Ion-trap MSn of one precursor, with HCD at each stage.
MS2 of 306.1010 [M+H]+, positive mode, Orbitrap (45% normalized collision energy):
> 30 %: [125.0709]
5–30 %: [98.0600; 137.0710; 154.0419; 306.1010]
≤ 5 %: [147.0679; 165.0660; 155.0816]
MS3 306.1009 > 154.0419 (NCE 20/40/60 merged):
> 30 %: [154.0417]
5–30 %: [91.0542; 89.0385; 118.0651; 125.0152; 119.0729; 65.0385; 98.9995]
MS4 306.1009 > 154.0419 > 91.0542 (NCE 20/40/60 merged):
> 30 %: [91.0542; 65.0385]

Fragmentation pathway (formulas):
C15H17ClN3O2+ -(C7H8N2O2)-> C8H9ClN+ -(CH2ClN)-> C7H7+
Question: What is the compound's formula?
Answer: C15H16ClN3O2
Question: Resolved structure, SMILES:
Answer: Cc1ccc(NC(=O)Cn2cnc(C)c(C)c2=O)cc1Cl
